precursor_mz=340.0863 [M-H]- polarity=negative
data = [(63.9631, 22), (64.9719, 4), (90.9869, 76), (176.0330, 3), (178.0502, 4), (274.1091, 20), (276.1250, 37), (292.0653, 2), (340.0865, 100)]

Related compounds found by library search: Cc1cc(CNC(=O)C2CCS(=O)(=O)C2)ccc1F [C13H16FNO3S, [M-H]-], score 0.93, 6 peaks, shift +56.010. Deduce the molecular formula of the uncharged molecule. C15H19NO6S. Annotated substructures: ester; amide; sulfone; methoxy; benzene ring. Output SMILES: COC(=O)c1cc(CNC(=O)C2CCS(=O)(=O)C2)ccc1OC. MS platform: Bruker timsTOF Pro 2. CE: stepped 20/40/60 eV. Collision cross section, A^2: 185.5.
